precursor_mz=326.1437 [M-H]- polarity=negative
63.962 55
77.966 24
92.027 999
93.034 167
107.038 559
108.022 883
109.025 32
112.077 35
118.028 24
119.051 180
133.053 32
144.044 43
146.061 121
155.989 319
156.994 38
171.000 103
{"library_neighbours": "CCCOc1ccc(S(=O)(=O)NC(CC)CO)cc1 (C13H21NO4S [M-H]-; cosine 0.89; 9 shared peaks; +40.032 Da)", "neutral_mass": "327.1504", "formula": "C16H25NO4S", "fragments": "171.000 C6H5NO3S-, 155.989 C6H4O3S-, 112.077 C6H10NO-, 93.034 C6H5O-, 92.027 C6H4O-, 63.962 O2S-", "smiles": "CC(C)COc1ccc(S(=O)(=O)NC2CCC(CO)C2)cc1", "instrument": "Bruker timsTOF Pro 2", "collision_energy": "60 eV", "ccs": "186.2"}
